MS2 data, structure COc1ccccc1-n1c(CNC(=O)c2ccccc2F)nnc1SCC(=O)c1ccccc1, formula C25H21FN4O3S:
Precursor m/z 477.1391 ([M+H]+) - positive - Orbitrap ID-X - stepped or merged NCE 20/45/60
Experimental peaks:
MZ;abundance;annotation
91.0540;149;C7H7+
95.0490;95;C6H7O+
105.0333;582;C7H5O+
120.0442;108;C7H6NO+
123.0242;728;C7H4FO+
160.0870;84;C9H10N3+
188.0820;999;C10H10N3O+
477.1394;225;C25H22FN4O3S+
